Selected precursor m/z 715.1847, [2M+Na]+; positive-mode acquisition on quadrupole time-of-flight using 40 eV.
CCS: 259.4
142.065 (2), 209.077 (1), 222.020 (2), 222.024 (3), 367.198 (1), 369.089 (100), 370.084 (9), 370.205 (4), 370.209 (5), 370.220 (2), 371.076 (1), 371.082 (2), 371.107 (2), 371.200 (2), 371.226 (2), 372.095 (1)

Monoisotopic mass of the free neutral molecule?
346.0987
Neutral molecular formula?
C17H18N2O4S
Proposed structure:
c1(C(=O)NC(Cc2ccccc2)C(=O)O)cnc(C2CCCO2)s1
